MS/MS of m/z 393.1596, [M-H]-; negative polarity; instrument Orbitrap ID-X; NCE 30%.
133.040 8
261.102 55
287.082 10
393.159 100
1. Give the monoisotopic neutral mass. 394.1681
2. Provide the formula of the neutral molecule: C26H22N2O2
